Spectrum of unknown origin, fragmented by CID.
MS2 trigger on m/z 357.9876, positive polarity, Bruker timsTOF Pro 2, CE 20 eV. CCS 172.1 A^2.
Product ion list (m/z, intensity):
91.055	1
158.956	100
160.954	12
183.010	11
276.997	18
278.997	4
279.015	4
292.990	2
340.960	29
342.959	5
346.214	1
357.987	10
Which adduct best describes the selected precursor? [M+H]+. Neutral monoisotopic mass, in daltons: 356.9783. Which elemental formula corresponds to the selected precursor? C12H13BrN3O3S+. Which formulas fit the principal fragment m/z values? 340.960 C12H10BrN2O3S+, 183.010 C8H7O3S+, 158.956 C4H4BrN2+. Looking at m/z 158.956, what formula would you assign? C4H4BrN2+. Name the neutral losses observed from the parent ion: H3N (ammonia) to 340.960. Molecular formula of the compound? C12H12BrN3O3S. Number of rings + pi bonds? 8. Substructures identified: sulfonamide; benzene ring; pyrazole; aryl bromide. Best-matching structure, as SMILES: O=S(=O)(NCc1[nH]ncc1Br)c1cccc2c1OCC2.
